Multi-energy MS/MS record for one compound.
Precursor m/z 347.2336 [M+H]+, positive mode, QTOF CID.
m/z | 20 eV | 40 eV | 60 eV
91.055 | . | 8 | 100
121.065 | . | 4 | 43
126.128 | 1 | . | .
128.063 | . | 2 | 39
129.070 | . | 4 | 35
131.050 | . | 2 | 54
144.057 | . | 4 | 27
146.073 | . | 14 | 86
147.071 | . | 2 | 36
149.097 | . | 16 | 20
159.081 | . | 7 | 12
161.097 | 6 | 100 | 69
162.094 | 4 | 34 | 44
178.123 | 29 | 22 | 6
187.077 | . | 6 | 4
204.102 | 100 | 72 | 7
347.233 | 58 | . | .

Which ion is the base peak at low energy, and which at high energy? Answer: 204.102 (C12H14NO2+) and 91.055 (C7H7+), respectively.
Formula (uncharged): C20H30N2O3. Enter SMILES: COc1cccc2c1CCN(C(=O)NCCC1CCOC(C)C1)CC2.
